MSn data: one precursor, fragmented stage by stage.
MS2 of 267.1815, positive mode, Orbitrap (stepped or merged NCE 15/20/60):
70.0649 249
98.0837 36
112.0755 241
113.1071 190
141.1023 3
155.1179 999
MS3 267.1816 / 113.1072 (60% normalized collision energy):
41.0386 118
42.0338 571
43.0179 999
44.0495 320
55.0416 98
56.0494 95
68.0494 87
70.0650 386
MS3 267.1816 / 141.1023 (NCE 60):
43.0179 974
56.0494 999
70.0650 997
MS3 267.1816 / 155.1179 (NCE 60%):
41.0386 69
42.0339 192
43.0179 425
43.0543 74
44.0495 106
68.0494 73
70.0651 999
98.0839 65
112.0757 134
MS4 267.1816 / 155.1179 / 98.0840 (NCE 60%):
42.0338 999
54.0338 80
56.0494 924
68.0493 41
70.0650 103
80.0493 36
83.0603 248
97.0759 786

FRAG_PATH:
C13H23N4O2+, minus C7H10N2O2 gives C6H13N2+
C13H23N4O2+, minus C6H10N2O gives C7H13N2O+
C13H23N4O2+, minus C5H8N2O gives C8H15N2O+, minus C3H5O gives C5H10N2+
{"adduct": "[M+H]+", "formula": "C13H22N4O2", "smiles": "CC(=O)N1CCN(C(C)c2nc(C(C)C)no2)CC1"}
